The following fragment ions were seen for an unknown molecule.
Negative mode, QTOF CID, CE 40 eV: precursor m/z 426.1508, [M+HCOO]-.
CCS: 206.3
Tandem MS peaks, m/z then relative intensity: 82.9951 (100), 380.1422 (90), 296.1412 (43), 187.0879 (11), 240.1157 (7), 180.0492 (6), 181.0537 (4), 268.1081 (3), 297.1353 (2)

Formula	C21H23N3O2S
Smiles	CCn1cc(C(=O)N2CCC(NC(=O)c3ccsc3)CC2)c2ccccc21
